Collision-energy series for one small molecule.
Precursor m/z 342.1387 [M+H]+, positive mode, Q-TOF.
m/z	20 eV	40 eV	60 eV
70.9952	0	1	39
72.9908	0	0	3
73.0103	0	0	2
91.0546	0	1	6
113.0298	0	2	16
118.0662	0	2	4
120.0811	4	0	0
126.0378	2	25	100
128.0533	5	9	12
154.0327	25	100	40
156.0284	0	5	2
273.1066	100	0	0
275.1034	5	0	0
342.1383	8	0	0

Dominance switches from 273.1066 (C15H17N2OS+) to 126.0378 (C6H8NS+) across the collision energy range.
fragments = 273.1066 C15H17N2OS+; 154.0327 C7H8NOS+; 128.0533 C6H10NS+; 126.0378 C6H8NS+; 113.0298 C5H7NS+
formula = C17H19N5OS
smiles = CCc1nc(C)c(C(=O)NCc2ccc(Cn3cncn3)cc2)s1
